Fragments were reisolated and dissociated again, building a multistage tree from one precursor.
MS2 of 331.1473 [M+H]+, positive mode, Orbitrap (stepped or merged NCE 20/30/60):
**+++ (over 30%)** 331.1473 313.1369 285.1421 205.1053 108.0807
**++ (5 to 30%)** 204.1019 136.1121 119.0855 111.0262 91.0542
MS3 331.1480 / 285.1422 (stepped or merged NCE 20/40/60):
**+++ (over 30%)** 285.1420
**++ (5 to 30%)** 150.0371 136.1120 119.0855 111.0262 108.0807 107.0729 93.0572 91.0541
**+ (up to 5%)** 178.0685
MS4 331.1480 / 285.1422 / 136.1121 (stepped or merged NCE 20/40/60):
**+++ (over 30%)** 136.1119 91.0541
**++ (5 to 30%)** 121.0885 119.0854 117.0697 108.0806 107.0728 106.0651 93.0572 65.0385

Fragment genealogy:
C18H23N2O2S+, minus CH2O2 gives C17H21N2S+
Formula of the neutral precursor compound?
C18H22N2O2S
SMILES:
CCCC1CC(C)(c2csc(Nc3ccc(C)cc3)n2)OC1=O
